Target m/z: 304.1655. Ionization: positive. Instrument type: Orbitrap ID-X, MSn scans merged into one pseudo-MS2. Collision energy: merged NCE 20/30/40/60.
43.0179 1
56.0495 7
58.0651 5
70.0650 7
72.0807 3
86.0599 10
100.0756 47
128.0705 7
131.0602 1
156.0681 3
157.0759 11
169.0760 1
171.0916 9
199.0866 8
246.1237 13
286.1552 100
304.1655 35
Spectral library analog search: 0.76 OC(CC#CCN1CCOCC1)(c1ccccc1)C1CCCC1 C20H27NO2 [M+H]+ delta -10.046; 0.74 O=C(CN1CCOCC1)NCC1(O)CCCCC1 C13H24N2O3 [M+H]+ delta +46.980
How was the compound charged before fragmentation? [M+H]+
What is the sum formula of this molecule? C16H21N3O3
For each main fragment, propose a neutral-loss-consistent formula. 286.1552 C16H20N3O2+, 246.1237 C13H16N3O2+, 199.0866 C12H11N2O+, 171.0916 C11H11N2+, 157.0759 C10H9N2+, 100.0756 C5H10NO+, 86.0599 C4H8NO+, 70.0650 C4H8N+
Structurally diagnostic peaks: 100.0756 = methylene-morpholinium
Functional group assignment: amide; alcohol; benzene ring; morpholine; imidazole
Exam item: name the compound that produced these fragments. 2-[2-(1-hydroxypropyl)-1H-benzimidazol-1-yl]-1-(morpholin-4-yl)ethanone
Identify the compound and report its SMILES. CCC(O)c1nc2ccccc2n1CC(=O)N1CCOCC1
